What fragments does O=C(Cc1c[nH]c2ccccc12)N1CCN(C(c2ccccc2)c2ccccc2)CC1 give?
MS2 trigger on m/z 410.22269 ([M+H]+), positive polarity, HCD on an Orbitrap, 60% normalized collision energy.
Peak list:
|| m/z || abundance || assignment ||
|| 152.06159 || 17.8 ||  ||
|| 165.06957 || 20.6 || C13H9+ ||
|| 166.07733 || 7.6 || C13H10+ ||
|| 167.08508 || 100.0 || C13H11+ ||
